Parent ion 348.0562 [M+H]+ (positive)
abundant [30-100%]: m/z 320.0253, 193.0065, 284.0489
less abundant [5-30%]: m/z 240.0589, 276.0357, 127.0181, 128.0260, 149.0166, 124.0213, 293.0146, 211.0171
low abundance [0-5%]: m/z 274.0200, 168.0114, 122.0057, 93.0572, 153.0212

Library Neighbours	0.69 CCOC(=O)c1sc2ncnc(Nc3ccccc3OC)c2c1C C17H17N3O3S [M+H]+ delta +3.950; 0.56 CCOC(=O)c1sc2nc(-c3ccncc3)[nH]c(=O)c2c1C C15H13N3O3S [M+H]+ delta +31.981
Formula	C16H14ClN3O2S
Fragments	320.0253 C14H11ClN3O2S+; 284.0489 C14H10N3O2S+; 276.0357 C13H11ClN3S+; 240.0589 C13H10N3S+; 193.0065 C8H5N2O2S+
Rdbe	11
Smiles	Clc1ccc(Nc2ncnc3sc(C(=O)OCC)c(C)c23)cc1
Name	ethyl 4-(4-chloroanilino)-5-methylthieno[2,3-d]pyrimidine-6-carboxylate
Instrument	Orbitrap ID-X
Collision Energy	60% (normalized)
